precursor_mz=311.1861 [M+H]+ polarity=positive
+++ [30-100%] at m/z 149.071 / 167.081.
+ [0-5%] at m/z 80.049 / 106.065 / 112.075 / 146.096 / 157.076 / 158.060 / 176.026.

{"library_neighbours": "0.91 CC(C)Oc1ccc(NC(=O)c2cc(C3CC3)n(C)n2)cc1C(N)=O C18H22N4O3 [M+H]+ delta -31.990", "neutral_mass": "310.1794", "candidate_formulas": "C10H26N6O3S (+0.4 ppm), C18H22N4O (-1.7 ppm), C13H22F4N4 (+2.5 ppm), C15H28F2O2S (+3.3 ppm); 11 CHNOPSFCl formulas within 5 ppm", "formula": "C18H22N4O", "fragments": "149.071 C8H9N2O+", "smiles": "Cn1nc(C(=O)N2CCC(c3ccccn3)CC2)cc1C1CC1", "instrument": "Orbitrap ID-X", "collision_energy": "NCE 45"}
